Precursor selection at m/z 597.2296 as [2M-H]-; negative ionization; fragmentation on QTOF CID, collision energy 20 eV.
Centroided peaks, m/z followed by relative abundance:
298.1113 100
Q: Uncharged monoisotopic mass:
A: 299.1182
Q: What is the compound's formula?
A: C15H14FN5O
Q: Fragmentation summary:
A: 298.1113 C15H13FN5O-
Q: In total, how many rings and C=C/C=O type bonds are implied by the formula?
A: 11
